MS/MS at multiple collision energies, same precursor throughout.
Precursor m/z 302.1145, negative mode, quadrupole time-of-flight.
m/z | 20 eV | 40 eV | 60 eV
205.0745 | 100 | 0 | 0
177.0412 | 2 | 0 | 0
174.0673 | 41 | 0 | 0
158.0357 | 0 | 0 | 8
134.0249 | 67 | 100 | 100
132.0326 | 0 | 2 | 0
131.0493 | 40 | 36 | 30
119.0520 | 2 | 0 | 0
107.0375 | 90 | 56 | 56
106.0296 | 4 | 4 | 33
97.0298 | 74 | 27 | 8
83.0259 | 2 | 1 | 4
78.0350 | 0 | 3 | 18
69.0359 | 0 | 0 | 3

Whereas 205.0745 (C11H11NO3-) is the most intense fragment under gentle conditions, 134.0249 (C7H4NO2-) prevails under harsh ones.
- What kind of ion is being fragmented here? [M-H]-
- Annotated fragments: 205.0745 C11H11NO3-, 174.0673 C9H8N3O-, 134.0249 C7H4NO2-, 107.0375 C6H5NO-, 106.0296 C6H4NO-, 97.0298 C5H5O2-, 78.0350 C5H4N-
- Proposed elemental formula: C15H17N3O4
- Proposed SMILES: c1(C)nc(COc2ccc(NC(=O)C3(O)CCC3)cc2)no1
- Record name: 1-hydroxy-N-{4-[(5-methyl-1,2,4-oxadiazol-3-yl)methoxy]phenyl}cyclobutane-1-carboxamide
